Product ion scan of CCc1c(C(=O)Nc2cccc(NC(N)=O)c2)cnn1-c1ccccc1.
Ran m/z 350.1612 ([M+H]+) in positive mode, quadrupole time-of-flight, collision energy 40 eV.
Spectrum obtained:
132.081: 7% / 145.077: 2% / 173.108: 12% / 184.063: 4% / 199.087: 100% / 333.135: 2%
CCS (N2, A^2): 178.4
